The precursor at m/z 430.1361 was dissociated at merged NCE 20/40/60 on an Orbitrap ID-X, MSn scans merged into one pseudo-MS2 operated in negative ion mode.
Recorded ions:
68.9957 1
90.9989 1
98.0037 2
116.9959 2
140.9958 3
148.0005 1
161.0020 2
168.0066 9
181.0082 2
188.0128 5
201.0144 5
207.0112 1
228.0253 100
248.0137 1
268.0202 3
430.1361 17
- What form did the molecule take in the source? [M-H]-
- Which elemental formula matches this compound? C20H19F6N3O
- Candidate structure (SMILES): O=C(CN1CCN(c2ccccc2)CC1)Nc1cc(C(F)(F)F)cc(C(F)(F)F)c1
